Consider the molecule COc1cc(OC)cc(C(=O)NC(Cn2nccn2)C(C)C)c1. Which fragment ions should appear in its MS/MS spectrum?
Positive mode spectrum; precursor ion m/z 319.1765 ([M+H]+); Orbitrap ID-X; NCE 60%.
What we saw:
165.0543 64 C9H9O3+
155.0698 100
137.0706 3
137.0593 13 C8H9O2+
135.0549 9
125.0593 22 C7H9O2+
122.0358 76
109.0644 11 C7H9O+
107.0487 3 C7H7O+
107.0123 3
105.0443 6 C6H5N2+
95.0487 15 C6H7O+
94.0409 5
92.0253 3
79.0538 9 C6H7+
77.0382 6 C6H5+
70.0396 5 C2H4N3+
53.0383 2 C4H5+
